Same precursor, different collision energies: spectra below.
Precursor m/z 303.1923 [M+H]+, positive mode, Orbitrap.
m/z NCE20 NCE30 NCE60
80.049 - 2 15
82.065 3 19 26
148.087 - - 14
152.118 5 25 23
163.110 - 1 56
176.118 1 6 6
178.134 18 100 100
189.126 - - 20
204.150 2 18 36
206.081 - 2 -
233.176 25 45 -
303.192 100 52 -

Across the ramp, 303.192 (C15H23N6O+) is the base peak at the low end and 178.134 (C10H16N3+) at the high end.
{"formula": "C15H22N6O", "smiles": "CC(C)(C)c1ccc(N2CCN(Cc3ncon3)CC2)nn1"}
